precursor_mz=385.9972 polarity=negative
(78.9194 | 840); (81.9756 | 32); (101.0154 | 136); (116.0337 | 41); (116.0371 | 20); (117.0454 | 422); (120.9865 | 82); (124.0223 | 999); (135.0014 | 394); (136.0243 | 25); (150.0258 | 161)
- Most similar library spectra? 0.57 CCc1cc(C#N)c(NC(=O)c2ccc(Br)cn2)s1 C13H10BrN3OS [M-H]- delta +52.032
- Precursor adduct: [M-H]-
- What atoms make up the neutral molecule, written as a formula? C17H14BrN3OS
- Diagnostic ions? 78.9194 = bromide
- Which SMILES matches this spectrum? CCc1cc(C#N)c(NC(=O)Cc2c[nH]c3cc(Br)ccc23)s1
- Instrument: Bruker timsTOF Pro 2
- Which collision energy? 60 eV
- CCS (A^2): 187.7
